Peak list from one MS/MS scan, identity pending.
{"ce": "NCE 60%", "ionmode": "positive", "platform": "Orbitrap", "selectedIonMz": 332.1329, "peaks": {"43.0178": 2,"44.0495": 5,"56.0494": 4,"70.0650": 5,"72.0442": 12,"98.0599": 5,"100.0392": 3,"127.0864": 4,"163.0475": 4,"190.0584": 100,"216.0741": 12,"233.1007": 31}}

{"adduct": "[M+H]+", "formula": "C13H16F3N5O2", "groups": "amide; aniline nitrogen; piperazine; pyrimidine; trifluoromethyl", "smiles": "CC(=O)NCC(=O)N1CCN(c2cc(C(F)(F)F)ncn2)CC1"}
